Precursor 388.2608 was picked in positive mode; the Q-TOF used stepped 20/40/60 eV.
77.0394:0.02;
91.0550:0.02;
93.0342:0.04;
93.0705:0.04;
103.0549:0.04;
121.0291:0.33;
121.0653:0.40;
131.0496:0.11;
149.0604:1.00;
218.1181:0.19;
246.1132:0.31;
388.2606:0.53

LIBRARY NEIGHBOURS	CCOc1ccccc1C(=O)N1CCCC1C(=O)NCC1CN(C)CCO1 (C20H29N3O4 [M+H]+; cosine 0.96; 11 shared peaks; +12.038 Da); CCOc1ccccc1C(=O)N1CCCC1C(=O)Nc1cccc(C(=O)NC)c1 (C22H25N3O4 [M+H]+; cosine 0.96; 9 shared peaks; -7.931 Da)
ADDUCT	[M+H]+
CANDIDATE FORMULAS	C19H34FN3O4 (+0.5 ppm), C13H35FN7O3P (+3.2 ppm), C22H33N3O3 (+3.4 ppm), C16H34N7O2P (+6.1 ppm); 30 CHNOPSFCl formulas within 10 ppm
FORMULA	C22H33N3O3
PRECURSOR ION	C22H34N3O3+
FRAGMENTS	246.1132 C14H16NO3+; 218.1181 C13H16NO2+; 149.0604 C9H9O2+; 121.0653 C8H9O+; 121.0291 C7H5O2+
DIAGNOSTIC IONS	77.0394 = phenyl
RDBE	8
SMILES	CCOc1ccccc1C(=O)N1CCCC1C(=O)N1CCC(CN(C)CC)C1
